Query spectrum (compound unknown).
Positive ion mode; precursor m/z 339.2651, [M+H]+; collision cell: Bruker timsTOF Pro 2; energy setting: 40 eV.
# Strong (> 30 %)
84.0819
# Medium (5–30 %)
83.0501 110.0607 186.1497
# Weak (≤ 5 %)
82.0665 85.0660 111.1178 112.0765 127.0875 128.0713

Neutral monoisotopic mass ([M+H]+): 339.2651 - 1.0073 = 338.2578 Da
13 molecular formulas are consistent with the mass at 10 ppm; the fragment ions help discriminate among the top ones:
C12H34N8OS +0.6 ppm, 78%
C19H34N2O3 +2.6 ppm, 98%
C13H35N6O2P +5.7 ppm, 78%
C12H31FN8O2 +7.2 ppm, 78%
Only C19H34N2O3 explains m/z 128.0713, assigning it to C6H10NO2+; C12H34N8OS does not.
Fragments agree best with C19H34N2O3, which has 4 rings plus double bonds and a +2.6 ppm error.
Major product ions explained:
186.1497 C10H20NO2+, loss of C9H15NO
127.0875 C6H11N2O+, loss of C13H24O2
110.0607 C6H8NO+, loss of C13H27NO2
84.0819 C5H10N+, loss of C14H25NO3; tetrahydropyridinium (piperidine type)
83.0501 C5H7O+, loss of C14H28N2O2
Spectrum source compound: CCC1CCCCC1NC(=O)N1CCC(OCC2CCOC2)CC1, C19H34N2O3.
